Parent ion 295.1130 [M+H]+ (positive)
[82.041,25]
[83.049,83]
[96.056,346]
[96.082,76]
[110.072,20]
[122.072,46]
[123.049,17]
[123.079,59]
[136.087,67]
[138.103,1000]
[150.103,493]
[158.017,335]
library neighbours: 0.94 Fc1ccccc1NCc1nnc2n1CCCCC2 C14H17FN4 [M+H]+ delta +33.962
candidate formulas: C6H14F4N6O3 (-2.1 ppm), C14H16ClFN4 (+3.3 ppm), C14H15F5O (+4.8 ppm); 36 CHNOPSFCl formulas within 10 ppm
formula: C14H16ClFN4
precursor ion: C14H17ClFN4+
fragments: 150.103 C8H12N3+; 138.103 C7H12N3+; 96.056 C4H6N3+
groups: aniline nitrogen, benzene ring, aryl fluoride, aryl chloride
smiles: Fc1ccc(NCc2nnc3n2CCCCC3)cc1Cl
instrument: Bruker timsTOF Pro 2
collision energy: 40 eV
ccs: 167.7
